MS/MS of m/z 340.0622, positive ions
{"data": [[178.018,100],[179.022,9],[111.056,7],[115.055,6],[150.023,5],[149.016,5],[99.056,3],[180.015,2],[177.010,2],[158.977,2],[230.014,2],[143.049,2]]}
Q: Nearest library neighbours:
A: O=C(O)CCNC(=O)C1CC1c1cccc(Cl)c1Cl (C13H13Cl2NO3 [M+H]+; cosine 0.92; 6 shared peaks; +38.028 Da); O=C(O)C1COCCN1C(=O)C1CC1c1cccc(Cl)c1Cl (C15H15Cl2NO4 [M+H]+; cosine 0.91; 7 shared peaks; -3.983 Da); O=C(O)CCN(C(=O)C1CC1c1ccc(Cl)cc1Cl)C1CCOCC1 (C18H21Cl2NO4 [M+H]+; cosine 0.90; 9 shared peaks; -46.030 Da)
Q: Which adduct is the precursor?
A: [M+H]+
Q: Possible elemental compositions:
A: C8H14ClF4N5OS (+1.6 ppm), C15H15Cl2N3O2 (+2.3 ppm), C8H12Cl2FN9O (+6.9 ppm), C22H10FNS (+9.2 ppm); 104 CHNOPSFCl formulas within 10 ppm
Q: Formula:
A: C15H15Cl2N3O2
Q: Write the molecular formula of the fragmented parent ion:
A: C15H16Cl2N3O2+
Q: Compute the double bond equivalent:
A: 9
Q: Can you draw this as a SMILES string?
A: Cc1noc(CCNC(=O)C2CC2c2cccc(Cl)c2Cl)n1
Q: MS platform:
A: Bruker timsTOF Pro 2
Q: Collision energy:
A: 40 eV
Q: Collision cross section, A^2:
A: 176.6
